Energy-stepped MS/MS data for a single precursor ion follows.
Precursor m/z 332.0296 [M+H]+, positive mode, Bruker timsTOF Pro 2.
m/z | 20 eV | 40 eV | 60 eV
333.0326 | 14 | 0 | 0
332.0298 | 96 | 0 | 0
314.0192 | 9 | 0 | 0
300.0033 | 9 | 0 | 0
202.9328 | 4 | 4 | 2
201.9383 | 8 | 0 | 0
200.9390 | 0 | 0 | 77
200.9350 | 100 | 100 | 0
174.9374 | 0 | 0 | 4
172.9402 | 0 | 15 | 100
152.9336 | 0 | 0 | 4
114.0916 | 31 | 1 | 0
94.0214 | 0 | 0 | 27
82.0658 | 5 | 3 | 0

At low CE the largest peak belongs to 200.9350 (C7H3BrFO+); by high CE, 172.9402 (C6H3BrF+) is largest.
Question: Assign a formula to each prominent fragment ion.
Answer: 200.9350 C7H3BrFO+, 172.9402 C6H3BrF+, 114.0916 C6H12NO+, 94.0214 C6H3F+
Question: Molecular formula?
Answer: C13H15BrFNO3
Question: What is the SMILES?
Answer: C1(CO)CC(OC)CN1C(=O)c1ccc(F)cc1Br
